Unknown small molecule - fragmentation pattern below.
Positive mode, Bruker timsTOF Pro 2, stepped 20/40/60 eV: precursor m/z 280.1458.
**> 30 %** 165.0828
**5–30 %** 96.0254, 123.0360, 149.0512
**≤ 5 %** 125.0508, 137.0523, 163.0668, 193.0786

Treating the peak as [M+H]+ leaves a neutral of 280.1458 - 1.0073 = 279.1385 Da.
Elemental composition C14H18FN3O2 (+0.8 ppm, RDBE 7), picked from 14 formulas within 10 ppm.
Explained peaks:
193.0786 C10H10FN2O+, loss of morpholine (C4H9NO)
165.0828 C9H10FN2+, loss of C5H9NO2
149.0512 C8H6FN2+, loss of C6H13NO2
123.0360 C6H4FN2+, loss of C8H15NO2
96.0254 C5H3FN+, loss of C9H16N2O2
What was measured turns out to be O=C(C1CCCN1c1cccc(F)n1)N1CCOCC1, i.e. C14H18FN3O2.
